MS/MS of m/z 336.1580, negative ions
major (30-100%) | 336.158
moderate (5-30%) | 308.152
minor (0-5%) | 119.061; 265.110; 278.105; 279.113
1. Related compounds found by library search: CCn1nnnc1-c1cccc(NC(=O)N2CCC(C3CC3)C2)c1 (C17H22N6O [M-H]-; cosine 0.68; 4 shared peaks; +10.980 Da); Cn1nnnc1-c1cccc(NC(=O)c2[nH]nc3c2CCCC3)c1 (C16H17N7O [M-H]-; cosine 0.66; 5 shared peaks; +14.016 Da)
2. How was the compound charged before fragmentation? [M-H]-
3. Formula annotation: C17H19N7O
4. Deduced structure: CCn1nnnc1-c1cccc(NC(=O)c2cnc3n2CCCC3)c1
5. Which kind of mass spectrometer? Orbitrap ID-X
6. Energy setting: NCE 20
